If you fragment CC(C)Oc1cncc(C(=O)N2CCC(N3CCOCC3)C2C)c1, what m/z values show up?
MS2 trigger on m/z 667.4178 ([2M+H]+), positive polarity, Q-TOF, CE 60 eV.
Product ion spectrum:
dominant (30-100%): 292.166
intermediate (5-30%): 96.045, 122.023, 166.088, 169.134, 171.140
minor (0-5%): 124.037
